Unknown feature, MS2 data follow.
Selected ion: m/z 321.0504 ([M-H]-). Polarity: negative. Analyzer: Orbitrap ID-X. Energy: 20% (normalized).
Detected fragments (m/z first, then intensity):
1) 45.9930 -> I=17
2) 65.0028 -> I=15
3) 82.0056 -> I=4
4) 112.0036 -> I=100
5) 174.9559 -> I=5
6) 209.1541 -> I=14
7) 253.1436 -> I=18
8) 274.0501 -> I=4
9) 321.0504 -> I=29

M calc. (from [M-H]-): 321.0504 + 1.0073 = 322.0577 Da
Entry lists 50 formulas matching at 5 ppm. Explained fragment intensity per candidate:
C11H11N6O4P -0.8 ppm, 79%
C12H11ClN6O3 -1.4 ppm, 79%
C17H10N2O5 -4.0 ppm, 79%
Tie-break: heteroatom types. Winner C17H10N2O5 (-4.0 ppm, RDBE 14); runner-up C11H11N6O4P needs more element kinds.
Working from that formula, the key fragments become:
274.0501 C17H8NO3-, loss of HNO2
112.0036 C4H2NO3-, loss of C13H7NO2
82.0056 C4H2O2-, loss of C13H7N2O3
65.0028 C4HO-, loss of C13H8N2O4
45.9930 NO2-, loss of C17H9NO3
Q: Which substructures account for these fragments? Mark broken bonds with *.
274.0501 *c1ccc(C(=O)Nc2ccc3c(c2)oc2ccccc23)o1
112.0036 *c1ccc([N+](=O)[O-])o1
65.0028 *c1ccc(*)o1
Annotation: O=C(Nc1ccc2c(c1)oc1ccccc12)c1ccc([N+](=O)[O-])o1, C17H10N2O5
